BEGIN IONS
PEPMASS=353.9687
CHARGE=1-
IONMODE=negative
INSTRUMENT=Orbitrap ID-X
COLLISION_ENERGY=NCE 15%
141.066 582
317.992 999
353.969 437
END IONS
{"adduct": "[M+Cl]-", "formula": "C10H14BrN3O2S", "fragments": "317.992 C10H13BrN3O2S-; 141.066 C6H9N2O2-", "neutral_losses": "ClH (hydrogen chloride) to 317.992", "smiles": "CC(C)C(NC(=O)Nc1cscc1Br)C(N)=O"}
